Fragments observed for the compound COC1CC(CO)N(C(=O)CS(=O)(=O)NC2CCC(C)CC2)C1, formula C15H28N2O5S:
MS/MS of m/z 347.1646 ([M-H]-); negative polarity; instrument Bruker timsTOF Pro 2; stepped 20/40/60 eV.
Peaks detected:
63.9629 : 64 O2S-; 93.9967 : 28 CH4NO2S-; 138.0925 : 50 C8H12NO-; 140.1082 : 82 C8H14NO-; 168.1034 : 424; 175.0669 : 61 C7H13NO2S-; 188.0748 : 27 C8H14NO2S-; 190.0912 : 469 C8H16NO2S-; 216.0701 : 259 C9H14NO3S-; 269.1869 : 73; 315.1387 : 54 C14H23N2O4S-; 347.1649 : 999 C15H27N2O5S-
CCS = 180.7
